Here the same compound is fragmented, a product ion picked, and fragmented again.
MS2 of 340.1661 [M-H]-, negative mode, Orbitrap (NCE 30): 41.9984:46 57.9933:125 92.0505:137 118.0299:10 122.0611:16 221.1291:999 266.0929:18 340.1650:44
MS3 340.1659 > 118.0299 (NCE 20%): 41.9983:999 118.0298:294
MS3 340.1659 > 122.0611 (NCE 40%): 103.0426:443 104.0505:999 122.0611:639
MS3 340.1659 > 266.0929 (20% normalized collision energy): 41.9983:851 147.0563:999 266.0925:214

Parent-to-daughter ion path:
C19H22N3O3- -(C12H18N2O2)-> C7H4NO-
C19H22N3O3- -(C12H14N2O2)-> C7H8NO-
C19H22N3O3- -(C4H10O)-> C15H12N3O2-
Q: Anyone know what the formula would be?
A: C19H23N3O3
Q: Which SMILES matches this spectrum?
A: c1cc(C(=O)NO)ccc1CN(CCCC)C(=O)Nc1ccccc1
Q: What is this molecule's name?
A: Nexturastat A
